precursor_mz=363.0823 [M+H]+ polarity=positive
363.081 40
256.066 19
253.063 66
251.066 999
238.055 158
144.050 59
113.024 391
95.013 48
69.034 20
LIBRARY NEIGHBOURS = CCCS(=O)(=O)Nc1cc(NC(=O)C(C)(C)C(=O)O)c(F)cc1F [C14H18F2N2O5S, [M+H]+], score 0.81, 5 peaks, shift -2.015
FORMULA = C14H16F2N2O5S
FRAGMENTS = 95.013 C5H3O2+
SMILES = OC(=O)C1(C(=O)Nc2cc(NS(=O)(=O)CCC)c(F)cc2F)CC1
INSTRUMENT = Bruker timsTOF Pro 2
COLLISION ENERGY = 20 eV
CCS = 178.8
